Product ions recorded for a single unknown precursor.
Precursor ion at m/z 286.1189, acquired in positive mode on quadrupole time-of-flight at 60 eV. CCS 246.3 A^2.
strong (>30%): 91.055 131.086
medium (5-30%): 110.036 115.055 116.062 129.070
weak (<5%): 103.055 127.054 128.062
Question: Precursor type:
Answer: [M+H]+
Question: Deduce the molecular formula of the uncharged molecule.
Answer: C15H15N3O3
Question: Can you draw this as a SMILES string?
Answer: O=C(O)c1n[nH]cc1NC(=O)C1CCCc2ccccc21
Question: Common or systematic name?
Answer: 4-(1,2,3,4-tetrahydronaphthalene-1-amido)-1H-pyrazole-3-carboxylic acid
